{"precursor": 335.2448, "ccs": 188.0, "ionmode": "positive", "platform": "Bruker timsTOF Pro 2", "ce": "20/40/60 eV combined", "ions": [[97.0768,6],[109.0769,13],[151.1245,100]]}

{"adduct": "[M+H]+", "formula": "C18H30N4O2", "precursor_ion": "C18H31N4O2+", "groups": "amide, tertiary amine, piperazine, pyrazole", "smiles": "C(C)(C)(C)c1nn(C)cc1CN1CCN(C(=O)C2CCCO2)CC1"}
